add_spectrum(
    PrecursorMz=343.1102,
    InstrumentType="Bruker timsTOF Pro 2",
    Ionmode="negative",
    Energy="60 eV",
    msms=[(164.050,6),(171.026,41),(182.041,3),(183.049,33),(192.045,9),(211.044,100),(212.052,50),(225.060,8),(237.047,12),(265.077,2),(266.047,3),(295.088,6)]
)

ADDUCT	[M-H]-
FORMULA	C18H17FN2O4
RDBE	11
SMILES	CC(CO)(CO)NC(=O)c1ccc2noc(-c3ccc(F)cc3)c2c1
